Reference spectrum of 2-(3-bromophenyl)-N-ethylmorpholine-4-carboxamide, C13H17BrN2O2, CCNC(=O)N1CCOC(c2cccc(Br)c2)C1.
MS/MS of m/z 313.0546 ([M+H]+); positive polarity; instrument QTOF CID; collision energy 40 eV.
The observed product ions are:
big peaks (30-100%) | 242.0178 224.0076 197.9918 196.9842 168.9656 130.0657 119.0734 104.0624
Collision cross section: 165.8
